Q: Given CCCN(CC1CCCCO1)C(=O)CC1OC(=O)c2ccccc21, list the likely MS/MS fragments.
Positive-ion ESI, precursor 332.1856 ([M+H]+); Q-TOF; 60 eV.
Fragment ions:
S (>30%): 77.039; 105.034; 133.029
M (5-30%): 79.054; 81.070; 98.097; 103.055; 131.050
W (<5%): 72.081; 97.065; 158.154
Collision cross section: 174.5
